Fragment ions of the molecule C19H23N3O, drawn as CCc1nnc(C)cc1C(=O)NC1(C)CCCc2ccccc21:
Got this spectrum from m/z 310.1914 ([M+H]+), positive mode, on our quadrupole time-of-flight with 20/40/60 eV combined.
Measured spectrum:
# ABUNDANT, 30-100%
149.0714; 166.0980
# LESS ABUNDANT, 5-30%
77.0384; 108.0684; 121.0763; 123.0897; 310.1920
# LOW ABUNDANCE, 0-5%
91.0544; 145.1015
Collision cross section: 178.9
